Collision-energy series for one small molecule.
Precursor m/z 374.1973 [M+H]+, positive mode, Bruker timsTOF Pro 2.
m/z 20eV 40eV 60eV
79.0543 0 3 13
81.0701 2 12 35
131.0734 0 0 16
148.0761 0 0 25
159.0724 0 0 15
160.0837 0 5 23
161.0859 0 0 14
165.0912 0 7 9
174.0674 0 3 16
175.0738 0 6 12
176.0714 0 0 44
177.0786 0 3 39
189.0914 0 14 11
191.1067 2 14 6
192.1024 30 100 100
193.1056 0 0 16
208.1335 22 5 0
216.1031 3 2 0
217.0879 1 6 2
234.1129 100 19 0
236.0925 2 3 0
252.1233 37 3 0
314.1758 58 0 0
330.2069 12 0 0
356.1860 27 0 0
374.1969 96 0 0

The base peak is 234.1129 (C13H16NO3+) when the collision energy is low and 192.1024 (C11H14NO2+) when it is high.
Q: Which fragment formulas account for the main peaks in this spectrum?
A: 356.1860 C21H26NO4+, 330.2069 C20H28NO3+, 314.1758 C19H24NO3+, 252.1233 C13H18NO4+, 234.1129 C13H16NO3+, 208.1335 C12H18NO2+, 192.1024 C11H14NO2+, 191.1067 C12H15O2+
Q: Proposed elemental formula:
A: C21H27NO5
Q: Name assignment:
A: 2-{2-[2-(cyclohex-2-en-1-yl)acetyl]-6,7-dimethoxy-1,2,3,4-tetrahydroisoquinolin-1-yl}acetic acid
Q: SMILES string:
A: COc1cc2c(cc1OC)C(CC(=O)O)N(C(=O)CC1C=CCCC1)CC2
